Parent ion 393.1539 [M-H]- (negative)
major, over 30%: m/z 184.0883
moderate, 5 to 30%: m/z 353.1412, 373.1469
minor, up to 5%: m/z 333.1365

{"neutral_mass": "394.1617", "formula": "C19H21F3N4O2", "precursor_ion": "C19H20F3N4O2-", "smiles": "Cc1ccnc(-c2ccc(NC(=O)NC(CC3CCCO3)C(F)(F)F)cc2)n1", "instrument": "Bruker timsTOF Pro 2", "collision_energy": "stepped 20/40/60 eV", "ccs": "208.3"}
